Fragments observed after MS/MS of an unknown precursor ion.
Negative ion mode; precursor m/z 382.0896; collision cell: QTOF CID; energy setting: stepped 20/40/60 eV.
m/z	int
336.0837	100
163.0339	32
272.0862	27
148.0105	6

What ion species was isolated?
[M+HCOO]-
Based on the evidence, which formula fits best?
C15H19N3O2S2
Which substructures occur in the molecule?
amide; thiophene; pyrazole
Putative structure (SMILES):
Cn1cc(C(=O)NCC2(S(C)=O)CCC2)c(-c2cccs2)n1
